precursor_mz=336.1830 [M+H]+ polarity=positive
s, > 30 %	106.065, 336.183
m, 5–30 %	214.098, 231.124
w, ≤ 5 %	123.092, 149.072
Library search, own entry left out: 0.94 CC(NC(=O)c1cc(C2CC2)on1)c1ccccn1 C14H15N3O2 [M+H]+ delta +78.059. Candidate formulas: C16H22FN5O2 (-0.1 ppm), C8H24ClF2N9O (-0.9 ppm), C19H21N5O (+3.3 ppm), C16H31ClNO2P (-7.1 ppm); 25 CHNOPSFCl formulas within 10 ppm. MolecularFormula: C19H21N5O. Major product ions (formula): 231.124 C12H15N4O+; 214.098 C12H12N3O+; 106.065 C7H8N+. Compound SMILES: O=C(NCCc1ccncc1)NCCc1ccc(-n2cccn2)cc1. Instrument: Bruker timsTOF Pro 2. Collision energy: 20 eV. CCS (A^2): 170.2.
